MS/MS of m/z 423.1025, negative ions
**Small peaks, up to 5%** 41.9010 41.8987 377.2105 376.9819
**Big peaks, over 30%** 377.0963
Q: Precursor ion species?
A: [M+HCOO]-
Q: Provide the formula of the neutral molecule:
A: C18H19FN2O4S
Q: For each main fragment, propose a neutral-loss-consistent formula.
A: 377.0963 C18H18FN2O4S-
Q: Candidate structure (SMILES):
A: Cc1cc(NC(=O)c2cccc(S(=O)(=O)NC3CCOC3)c2)ccc1F
Q: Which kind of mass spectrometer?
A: Orbitrap ID-X
Q: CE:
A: 15% (normalized)
